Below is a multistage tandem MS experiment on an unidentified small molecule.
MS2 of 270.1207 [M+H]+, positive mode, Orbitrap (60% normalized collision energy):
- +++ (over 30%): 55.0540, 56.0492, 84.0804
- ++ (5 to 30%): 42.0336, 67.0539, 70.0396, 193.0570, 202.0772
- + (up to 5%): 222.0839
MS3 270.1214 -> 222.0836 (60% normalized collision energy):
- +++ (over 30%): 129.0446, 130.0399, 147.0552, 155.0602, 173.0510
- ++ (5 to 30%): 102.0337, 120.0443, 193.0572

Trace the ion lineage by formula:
C13H15F3N3+ -(C2H5F)-> C11H10F2N3+
What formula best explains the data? C13H14F3N3
Putative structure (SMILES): FC(F)(F)c1nc2ccccc2n1C1CCNCC1
